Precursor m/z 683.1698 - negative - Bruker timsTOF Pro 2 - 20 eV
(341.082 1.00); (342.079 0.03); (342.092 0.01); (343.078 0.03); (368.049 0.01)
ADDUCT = [2M-H]-
NEUTRAL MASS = 342.0884
FORMULA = C17H15ClN4O2
RDBE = 12
